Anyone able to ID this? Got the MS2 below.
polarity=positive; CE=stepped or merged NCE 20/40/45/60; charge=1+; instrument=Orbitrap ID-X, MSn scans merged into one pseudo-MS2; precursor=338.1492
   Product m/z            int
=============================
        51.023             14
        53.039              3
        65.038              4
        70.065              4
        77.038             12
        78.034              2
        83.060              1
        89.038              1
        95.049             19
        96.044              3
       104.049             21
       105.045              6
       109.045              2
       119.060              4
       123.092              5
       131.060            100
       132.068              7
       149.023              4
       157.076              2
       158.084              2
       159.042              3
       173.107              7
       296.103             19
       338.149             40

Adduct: [M+H]+
Neutral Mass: 337.1426
Precursor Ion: C19H20N3O3+
Fragments: 296.103 C16H14N3O3+; 173.107 C11H13N2+; 132.068 C8H8N2+; 131.060 C8H7N2+; 119.060 C7H7N2+; 104.049 C7H6N+; 95.049 C6H7O+; 77.038 C6H5+
Neutral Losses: C3H6 (propene) to 296.103
Diagnostic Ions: 77.038 = phenyl
Formula: C19H19N3O3
Rdbe: 12
Groups: amide; benzene ring; imidazole
Name: N-{[1-(PROPAN-2-YL)-1H-1,3-BENZODIAZOL-5-YL]METHYL}-2H-1,3-BENZODIOXOLE-5-CARBOXAMIDE
Smiles: c1cc(CNC(=O)c2ccc3c(c2)OCO3)cc2ncn(C(C)C)c12
